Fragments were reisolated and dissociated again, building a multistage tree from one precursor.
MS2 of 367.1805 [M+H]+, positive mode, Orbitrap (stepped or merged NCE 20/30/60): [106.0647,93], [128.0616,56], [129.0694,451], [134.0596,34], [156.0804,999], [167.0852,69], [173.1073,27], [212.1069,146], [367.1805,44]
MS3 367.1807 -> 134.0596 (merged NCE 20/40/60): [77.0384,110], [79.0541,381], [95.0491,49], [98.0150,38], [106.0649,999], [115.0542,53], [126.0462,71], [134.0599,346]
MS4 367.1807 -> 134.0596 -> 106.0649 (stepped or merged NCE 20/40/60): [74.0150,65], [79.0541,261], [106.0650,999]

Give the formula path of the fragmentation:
C25H23N2O+ -(C17H15N)-> C8H8NO+ -(CO)-> C7H8N+
{"formula": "C25H22N2O", "smiles": "O=C(C(c1ccccc1)c1ccccc1)N1CCc2[nH]c3ccccc3c2C1", "name": "2,2-diphenyl-1-(1,3,4,5-tetrahydro-2H-pyrido[4,3-b]indol-2-yl)ethanone"}
